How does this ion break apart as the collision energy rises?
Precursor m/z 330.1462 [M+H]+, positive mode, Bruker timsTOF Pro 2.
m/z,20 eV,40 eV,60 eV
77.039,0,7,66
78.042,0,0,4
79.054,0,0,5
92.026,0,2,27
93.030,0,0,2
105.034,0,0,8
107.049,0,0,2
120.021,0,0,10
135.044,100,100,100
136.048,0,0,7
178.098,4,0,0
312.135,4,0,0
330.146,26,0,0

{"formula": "C17H19N3O4", "smiles": "COc1ccccc1C(=O)N1CCCCC1c1[nH]ncc1C(=O)O"}
